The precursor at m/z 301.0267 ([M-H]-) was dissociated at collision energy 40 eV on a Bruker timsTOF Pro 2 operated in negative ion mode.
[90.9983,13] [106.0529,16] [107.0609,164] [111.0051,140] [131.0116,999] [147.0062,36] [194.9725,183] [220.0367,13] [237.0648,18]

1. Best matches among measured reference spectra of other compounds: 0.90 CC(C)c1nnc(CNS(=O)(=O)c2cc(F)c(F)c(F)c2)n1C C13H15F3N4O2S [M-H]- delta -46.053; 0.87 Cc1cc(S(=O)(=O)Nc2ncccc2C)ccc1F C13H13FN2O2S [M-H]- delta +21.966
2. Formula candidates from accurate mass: C8H15ClN2O6S (+0.1 ppm), C12H9F3N2O2S (+1.0 ppm), C9H10F4N2O3S (-2.8 ppm), C11H7N6O3P (+7.5 ppm), C8H5F3N8S (+9.9 ppm); 72 CHNOPSFCl formulas within 10 ppm
3. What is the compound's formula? C12H9F3N2O2S
4. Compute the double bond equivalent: 8
5. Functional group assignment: sulfonamide, benzene ring, pyridine, aryl fluoride
6. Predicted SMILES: Cc1ccncc1NS(=O)(=O)c1cc(F)c(F)c(F)c1
